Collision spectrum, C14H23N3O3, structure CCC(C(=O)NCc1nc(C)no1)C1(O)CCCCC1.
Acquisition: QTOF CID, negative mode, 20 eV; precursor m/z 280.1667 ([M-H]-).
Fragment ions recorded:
182.093|100 (C8H12N3O2-)
126.056|35 (C6H8NO2-)
86.061|35 (C4H8NO-)
141.067|23
114.056|16 (C5H8NO2-)
125.071|9
280.167|5 (C14H22N3O3-)
71.025|4 (C2H3N2O-)
125.047|3 (C6H7NO2-)
95.025|2 (C4H3N2O-)
